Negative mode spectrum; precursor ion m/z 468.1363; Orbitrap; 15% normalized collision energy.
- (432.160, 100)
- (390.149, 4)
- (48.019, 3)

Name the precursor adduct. [M+Cl]-
Monoisotopic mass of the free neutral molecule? 433.1671
Which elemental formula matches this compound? C21H27N3O5S
Which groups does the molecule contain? amide; methoxy; sulfonamide; benzene ring
Compound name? N-[4-(3-{[2-(CYCLOHEX-1-EN-1-YL)ETHYL]SULFAMOYL}-4-METHOXYPHENYL)-3-METHYL-1,2-OXAZOL-5-YL]ACETAMIDE
SMILES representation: COc1ccc(-c2c(C)noc2NC(C)=O)cc1S(=O)(=O)NCCC1=CCCCC1
